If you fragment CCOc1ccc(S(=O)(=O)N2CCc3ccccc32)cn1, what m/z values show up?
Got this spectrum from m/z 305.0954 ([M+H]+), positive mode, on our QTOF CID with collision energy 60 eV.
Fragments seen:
95.037 100
118.066 45
91.055 19
77.027 17
78.035 5
117.058 4
123.069 3
76.019 3
CCS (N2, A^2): 168.8
